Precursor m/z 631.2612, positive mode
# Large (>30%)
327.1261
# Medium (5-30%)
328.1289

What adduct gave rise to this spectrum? [2M+Na]+
Assigned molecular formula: C15H20N4OS
Peak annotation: 327.1261 C15H20N4NaOS+
Instrument: Bruker timsTOF Pro 2
Which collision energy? 20 eV
Collision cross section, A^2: 246.0
